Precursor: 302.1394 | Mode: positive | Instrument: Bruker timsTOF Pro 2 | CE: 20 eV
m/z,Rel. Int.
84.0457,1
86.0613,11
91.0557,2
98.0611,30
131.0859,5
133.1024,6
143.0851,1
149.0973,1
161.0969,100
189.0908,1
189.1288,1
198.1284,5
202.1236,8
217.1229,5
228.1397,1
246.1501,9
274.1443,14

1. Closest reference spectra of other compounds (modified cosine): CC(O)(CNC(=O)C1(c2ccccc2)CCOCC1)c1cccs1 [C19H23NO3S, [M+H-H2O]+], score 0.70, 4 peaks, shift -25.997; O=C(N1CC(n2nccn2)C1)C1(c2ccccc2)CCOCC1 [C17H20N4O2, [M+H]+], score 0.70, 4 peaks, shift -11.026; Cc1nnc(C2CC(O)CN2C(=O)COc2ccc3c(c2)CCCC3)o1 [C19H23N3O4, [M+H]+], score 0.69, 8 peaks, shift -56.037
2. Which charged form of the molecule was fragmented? [M+H-NH3]+
3. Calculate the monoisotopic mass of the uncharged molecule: 318.1580
4. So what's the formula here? C17H22N2O4
5. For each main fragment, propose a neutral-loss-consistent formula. 274.1443 C16H20NO3+, 246.1501 C15H20NO2+, 161.0969 C11H13O+, 98.0611 C5H8NO+, 86.0613 C4H8NO+
6. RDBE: 8
7. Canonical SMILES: NC(=O)C1(NC(=O)COc2ccc3c(c2)CCCC3)CC(O)C1
